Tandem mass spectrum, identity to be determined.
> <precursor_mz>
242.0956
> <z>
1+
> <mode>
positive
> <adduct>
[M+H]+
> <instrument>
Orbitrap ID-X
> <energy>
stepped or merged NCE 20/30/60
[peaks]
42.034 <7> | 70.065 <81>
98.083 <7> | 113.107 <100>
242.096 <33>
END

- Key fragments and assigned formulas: 113.107 C6H13N2+, 70.065 C4H8N+, 42.034 C2H4N+
- What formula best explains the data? C10H15N3O2S
- Structure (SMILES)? CN1CCN(Cc2nc(C(=O)O)cs2)CC1
